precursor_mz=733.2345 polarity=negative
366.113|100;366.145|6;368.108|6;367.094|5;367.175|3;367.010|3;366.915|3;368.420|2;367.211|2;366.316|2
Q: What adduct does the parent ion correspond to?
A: [2M-H]-
Q: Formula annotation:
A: C16H21N3O5S
Q: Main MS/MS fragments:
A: 366.113 C16H20N3O5S-
Q: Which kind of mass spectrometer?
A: Bruker timsTOF Pro 2
Q: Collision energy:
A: 40 eV
Q: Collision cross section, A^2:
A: 269.0
